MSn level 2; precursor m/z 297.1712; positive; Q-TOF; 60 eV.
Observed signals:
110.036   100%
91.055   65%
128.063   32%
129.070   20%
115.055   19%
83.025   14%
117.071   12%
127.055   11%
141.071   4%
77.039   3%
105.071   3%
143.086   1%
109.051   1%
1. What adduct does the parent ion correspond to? [M+H]+
2. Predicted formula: C17H20N4O
3. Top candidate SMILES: Cn1cnc(C(=O)N2C3CCC2CC(c2ccccc2)C3)n1
